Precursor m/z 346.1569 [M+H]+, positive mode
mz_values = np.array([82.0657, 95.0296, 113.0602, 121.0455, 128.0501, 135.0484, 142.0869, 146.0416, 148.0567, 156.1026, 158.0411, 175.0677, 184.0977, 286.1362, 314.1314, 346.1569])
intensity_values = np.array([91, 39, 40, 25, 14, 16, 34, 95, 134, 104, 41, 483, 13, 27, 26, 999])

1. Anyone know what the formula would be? C18H20FN3O3
2. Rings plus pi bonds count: 10
3. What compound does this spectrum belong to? methyl 1-{2-[3-(4-fluorophenyl)-1H-pyrazol-1-yl]acetyl}piperidine-4-carboxylate
4. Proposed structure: c1(-c2ccc(F)cc2)ccn(CC(=O)N2CCC(C(=O)OC)CC2)n1
5. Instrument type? Bruker timsTOF Pro 2
6. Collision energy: stepped 20/40/60 eV
7. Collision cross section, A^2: 181.5
